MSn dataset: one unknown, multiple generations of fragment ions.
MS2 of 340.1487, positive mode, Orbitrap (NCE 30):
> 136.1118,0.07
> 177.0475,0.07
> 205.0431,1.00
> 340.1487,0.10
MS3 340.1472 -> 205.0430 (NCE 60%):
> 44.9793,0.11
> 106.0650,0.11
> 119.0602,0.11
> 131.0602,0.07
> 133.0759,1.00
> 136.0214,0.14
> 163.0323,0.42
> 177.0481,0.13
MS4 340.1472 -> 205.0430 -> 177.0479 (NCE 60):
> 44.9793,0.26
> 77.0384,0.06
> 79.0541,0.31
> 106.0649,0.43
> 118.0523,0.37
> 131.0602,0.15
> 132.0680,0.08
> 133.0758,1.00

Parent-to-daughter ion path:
C19H22N3OS+ -(C9H13N)-> C10H9N2OS+ -(CO)-> C9H9N2S+
1. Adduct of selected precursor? [M+H]+
2. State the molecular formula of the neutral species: C19H21N3OS
3. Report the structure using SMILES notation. Cc1cccc2[nH]c(SCC(=O)N(c3ccccc3)C(C)C)nc12
